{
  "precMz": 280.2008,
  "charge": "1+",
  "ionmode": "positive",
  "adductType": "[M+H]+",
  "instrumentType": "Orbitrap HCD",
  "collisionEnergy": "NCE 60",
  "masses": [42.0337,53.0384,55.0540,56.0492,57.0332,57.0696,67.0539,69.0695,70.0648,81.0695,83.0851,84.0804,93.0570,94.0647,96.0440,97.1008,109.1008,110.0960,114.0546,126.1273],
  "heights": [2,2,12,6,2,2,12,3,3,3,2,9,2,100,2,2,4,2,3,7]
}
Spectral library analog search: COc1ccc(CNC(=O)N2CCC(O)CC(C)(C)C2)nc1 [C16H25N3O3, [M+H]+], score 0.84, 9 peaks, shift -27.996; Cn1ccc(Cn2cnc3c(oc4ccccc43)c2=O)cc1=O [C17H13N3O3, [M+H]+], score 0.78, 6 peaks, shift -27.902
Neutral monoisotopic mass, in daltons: 279.1947
Which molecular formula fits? C15H25N3O2
Structure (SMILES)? CCC1(CO)CCN(C(=O)NCc2cccn2C)CC1
